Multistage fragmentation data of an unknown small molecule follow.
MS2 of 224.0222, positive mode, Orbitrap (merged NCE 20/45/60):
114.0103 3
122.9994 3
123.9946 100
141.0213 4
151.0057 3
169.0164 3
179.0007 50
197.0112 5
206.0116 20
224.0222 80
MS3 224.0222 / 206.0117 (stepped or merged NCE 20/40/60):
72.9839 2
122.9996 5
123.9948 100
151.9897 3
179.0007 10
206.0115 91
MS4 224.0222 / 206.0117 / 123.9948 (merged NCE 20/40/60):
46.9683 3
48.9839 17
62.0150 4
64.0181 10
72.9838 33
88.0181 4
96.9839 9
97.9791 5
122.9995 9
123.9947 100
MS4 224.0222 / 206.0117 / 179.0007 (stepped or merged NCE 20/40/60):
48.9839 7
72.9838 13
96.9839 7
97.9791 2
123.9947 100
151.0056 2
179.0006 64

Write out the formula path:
C9H7ClN3O2+, minus H2O gives C9H5ClN3O+, minus CHN gives C8H4ClN2O+
ADDUCT: [M+H]+
FORMULA: C9H6ClN3O2
SMILES: n1(-c2ccc(Cl)cc2C(=O)O)cncn1
NAME: 5-CHLORO-2-(1H-1,2,4-TRIAZOL-1-YL)BENZOIC ACID
